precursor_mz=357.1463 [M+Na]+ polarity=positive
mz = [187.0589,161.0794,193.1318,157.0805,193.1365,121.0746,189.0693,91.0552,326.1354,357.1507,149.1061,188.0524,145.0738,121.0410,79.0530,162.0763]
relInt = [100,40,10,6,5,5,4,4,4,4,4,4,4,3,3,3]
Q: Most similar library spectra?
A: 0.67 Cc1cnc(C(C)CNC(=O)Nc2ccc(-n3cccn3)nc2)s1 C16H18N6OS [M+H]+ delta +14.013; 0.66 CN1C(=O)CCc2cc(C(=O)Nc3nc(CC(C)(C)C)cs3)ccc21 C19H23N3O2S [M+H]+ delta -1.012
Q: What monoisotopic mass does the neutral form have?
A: 334.1576
Q: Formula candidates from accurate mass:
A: C15H22N6OS (-1.5 ppm), C14H26N2O5S (+2.5 ppm), C19H23FO4 (-2.9 ppm), C17H22F4O2 (+4.4 ppm), C11H24F2N2O7 (+5.8 ppm); 47 CHNOPSFCl formulas within 10 ppm
Q: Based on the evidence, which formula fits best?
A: C15H22N6OS
Q: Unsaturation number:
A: 8
Q: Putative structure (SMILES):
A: C1CCn2c1nnc2CNC(=O)Nc1nc(CCC)c(CC)s1
Q: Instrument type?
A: Bruker timsTOF Pro 2
Q: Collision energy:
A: stepped 20/40/60 eV
Q: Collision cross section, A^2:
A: 192.0
